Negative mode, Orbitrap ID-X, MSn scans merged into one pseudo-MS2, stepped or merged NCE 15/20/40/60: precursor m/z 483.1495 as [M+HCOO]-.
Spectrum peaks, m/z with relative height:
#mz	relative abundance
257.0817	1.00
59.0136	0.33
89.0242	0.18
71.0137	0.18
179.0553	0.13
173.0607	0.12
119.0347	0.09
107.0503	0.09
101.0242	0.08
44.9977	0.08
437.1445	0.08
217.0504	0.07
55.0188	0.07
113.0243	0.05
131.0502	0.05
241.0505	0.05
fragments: 257.0817 C15H13O4-; 179.0553 C6H11O6-; 173.0607 C11H9O2-; 119.0347 C4H7O4-; 107.0503 C7H7O-; 89.0242 C3H5O3-; 71.0137 C3H3O2-; 59.0136 C2H3O2-
formula: C21H26O10
np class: Polyketides > Chromanes
groups: phenol, alcohol, glycoside, benzene ring
smiles: Cc1cc(=O)c2c(O)c3c(cc2o1)OC(C)(C)C(OC1OC(CO)C(O)C(O)C1O)C3
name: sec-o-Glucosylhamaudol
